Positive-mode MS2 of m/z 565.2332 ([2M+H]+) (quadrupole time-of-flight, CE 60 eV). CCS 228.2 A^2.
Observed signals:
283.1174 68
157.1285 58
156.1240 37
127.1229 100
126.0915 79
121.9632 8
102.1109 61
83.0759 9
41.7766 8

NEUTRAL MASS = 282.1135
FORMULA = C14H19ClN2O2
PRECURSOR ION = C28H39Cl2N4O4+
FRAGMENTS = 156.1240 C8H16N2O+, 127.1229 C7H15N2+, 126.0915 C7H12NO+
SMILES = CC(Oc1ccccc1Cl)C(=O)N1CCC(CN)C1
